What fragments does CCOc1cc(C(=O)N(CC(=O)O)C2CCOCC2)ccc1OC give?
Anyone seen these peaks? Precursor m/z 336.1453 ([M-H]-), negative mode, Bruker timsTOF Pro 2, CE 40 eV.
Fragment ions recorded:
strong (>30%): 192.0677 [C10H10NO3-] 247.0858 [C13H13NO4-] 163.0286 262.1099 [C14H16NO4-] 151.0767 [C9H11O2-] 122.0374 [C7H6O2-] 164.0351
medium (5-30%): 208.0987 [C11H14NO3-] 200.0716 [C12H10NO2-] 107.0140 [C6H3O2-] 229.1117
